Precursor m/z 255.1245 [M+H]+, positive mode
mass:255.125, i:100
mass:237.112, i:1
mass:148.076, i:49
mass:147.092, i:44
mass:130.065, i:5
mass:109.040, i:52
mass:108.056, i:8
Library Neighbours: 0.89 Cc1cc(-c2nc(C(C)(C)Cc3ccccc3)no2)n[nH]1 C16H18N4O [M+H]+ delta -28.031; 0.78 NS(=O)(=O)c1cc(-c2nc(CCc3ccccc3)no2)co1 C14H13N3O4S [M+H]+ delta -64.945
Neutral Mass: 254.1168
Formula: C14H14N4O
Precursor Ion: C14H15N4O+
Smiles: Cc1cc(-c2nc(CCc3ccccc3)no2)n[nH]1
Instrument: Bruker timsTOF Pro 2
Collision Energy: 20 eV
Ccs: 157.2
